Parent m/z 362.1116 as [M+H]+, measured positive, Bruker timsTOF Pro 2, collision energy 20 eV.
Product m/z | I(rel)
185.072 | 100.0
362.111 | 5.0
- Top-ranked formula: C18H14F3N3O2
- Please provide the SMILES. Cc1cc(C(=O)Nc2ccc(OC(F)(F)F)cc2)nn1-c1ccccc1
- Compound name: 5-methyl-1-phenyl-N-[4-(trifluoromethoxy)phenyl]-1H-pyrazole-3-carboxamide
